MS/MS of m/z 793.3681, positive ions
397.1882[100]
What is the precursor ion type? [2M+H]+. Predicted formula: C21H24N4O4. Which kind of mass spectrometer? Bruker timsTOF Pro 2. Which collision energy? 20 eV. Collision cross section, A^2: 268.2.
